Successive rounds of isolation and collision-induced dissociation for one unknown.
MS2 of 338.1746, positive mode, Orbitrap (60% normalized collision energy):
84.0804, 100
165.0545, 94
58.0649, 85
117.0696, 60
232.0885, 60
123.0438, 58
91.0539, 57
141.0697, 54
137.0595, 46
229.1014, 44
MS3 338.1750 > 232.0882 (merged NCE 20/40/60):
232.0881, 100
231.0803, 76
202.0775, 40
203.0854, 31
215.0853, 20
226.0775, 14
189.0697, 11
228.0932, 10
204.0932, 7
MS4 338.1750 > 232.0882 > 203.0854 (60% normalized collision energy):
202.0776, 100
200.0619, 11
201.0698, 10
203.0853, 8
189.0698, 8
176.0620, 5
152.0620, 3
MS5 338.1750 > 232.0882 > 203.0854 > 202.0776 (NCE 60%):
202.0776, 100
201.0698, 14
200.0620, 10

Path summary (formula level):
C21H24NO3+ -(C4H12NO2)-> C17H12O+ -(CHO)-> C16H11+ -(H)-> C16H10+
{"adduct": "[M+H]+", "formula": "C21H23NO3", "class": "Benzoxepines / Dibenzoxepines", "smiles": "CN(C)CCC=C1c2ccccc2COc2ccc(CC(=O)O)cc21", "name": "Olopatadine"}
